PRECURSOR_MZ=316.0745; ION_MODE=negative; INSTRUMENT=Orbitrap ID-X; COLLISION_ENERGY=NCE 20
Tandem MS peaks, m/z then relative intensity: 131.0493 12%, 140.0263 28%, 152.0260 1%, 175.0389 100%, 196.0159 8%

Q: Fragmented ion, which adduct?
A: [M-H]-
Q: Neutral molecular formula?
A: C17H16ClNO3
Q: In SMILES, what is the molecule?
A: Cc1c(Cl)cccc1NC(CC(=O)c1ccccc1)C(=O)O
